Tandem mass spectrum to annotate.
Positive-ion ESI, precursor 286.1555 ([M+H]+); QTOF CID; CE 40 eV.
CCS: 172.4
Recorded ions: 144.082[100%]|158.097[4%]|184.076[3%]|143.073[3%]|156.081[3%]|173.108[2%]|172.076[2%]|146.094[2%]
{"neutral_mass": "285.1477", "precursor_ion": "C16H20N3O2+", "fragments": "144.082 C10H10N+", "formula": "C16H19N3O2", "rdbe": "9", "groups": "amide; lactam; benzene ring; indole", "smiles": "O=C1CN(C(=O)Cc2c[nH]c3c(C)cccc23)CN1CC", "name": "3-ethyl-1-[2-(7-methyl-1H-indol-3-yl)acetyl]imidazolidin-4-one"}
